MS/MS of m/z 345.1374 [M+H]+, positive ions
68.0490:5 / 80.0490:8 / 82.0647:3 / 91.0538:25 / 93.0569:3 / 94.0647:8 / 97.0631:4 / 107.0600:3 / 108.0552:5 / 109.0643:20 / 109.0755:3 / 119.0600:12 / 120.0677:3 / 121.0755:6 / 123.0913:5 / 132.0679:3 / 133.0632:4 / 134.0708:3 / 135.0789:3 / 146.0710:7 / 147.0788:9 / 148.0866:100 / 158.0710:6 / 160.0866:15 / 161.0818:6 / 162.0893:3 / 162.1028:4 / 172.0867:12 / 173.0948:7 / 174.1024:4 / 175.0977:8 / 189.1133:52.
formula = C17H20N4O2S
fragments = 189.1133 C10H13N4+; 148.0866 C8H10N3+; 91.0538 C7H7+
smiles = n12cc(CCCNS(=O)(=O)c3cccc(C)c3)cnc1cc(C)n2
instrument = Orbitrap ID-X
collision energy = NCE 60%
